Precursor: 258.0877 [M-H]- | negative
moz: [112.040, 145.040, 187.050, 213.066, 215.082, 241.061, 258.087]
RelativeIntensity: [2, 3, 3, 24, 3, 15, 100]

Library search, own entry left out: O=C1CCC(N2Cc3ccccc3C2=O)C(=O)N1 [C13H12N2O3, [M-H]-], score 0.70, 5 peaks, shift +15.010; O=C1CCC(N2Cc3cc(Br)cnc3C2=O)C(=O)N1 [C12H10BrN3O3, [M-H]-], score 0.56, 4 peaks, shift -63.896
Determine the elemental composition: C13H13N3O3
Report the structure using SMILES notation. C1CC(=O)NC(=O)C1N1Cc2c(N)cccc2C1=O
Which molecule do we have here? Lenalidomide
Instrument: Orbitrap ID-X
CE: NCE 20
